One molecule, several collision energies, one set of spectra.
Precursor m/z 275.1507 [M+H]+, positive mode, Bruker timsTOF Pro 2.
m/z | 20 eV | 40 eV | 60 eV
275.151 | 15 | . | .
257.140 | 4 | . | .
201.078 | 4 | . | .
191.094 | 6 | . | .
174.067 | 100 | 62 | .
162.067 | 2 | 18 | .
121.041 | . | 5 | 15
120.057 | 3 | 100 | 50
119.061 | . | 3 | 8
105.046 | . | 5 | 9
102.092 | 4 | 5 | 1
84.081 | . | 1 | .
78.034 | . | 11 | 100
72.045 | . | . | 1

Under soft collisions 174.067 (C9H8N3O+) leads; under hard collisions 78.034 (C5H4N+) leads.
Which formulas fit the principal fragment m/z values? 174.067 C9H8N3O+, 162.067 C8H8N3O+, 120.057 C6H6N3+, 78.034 C5H4N+
Formula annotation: C14H18N4O2
Elucidated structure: CC(C)(C)C(=O)NCCc1nc(-c2ccccn2)no1
